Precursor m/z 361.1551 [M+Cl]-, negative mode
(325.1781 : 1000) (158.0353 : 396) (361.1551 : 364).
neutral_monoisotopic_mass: 326.1855
Which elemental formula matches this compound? C17H22N6O
Peak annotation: 325.1781 C17H21N6O-
Give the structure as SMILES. CCn1nnnc1-c1cccc(NC(=O)N2CCC(C3CC3)C2)c1
Instrument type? Orbitrap ID-X
Collision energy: stepped or merged NCE 15/20/60
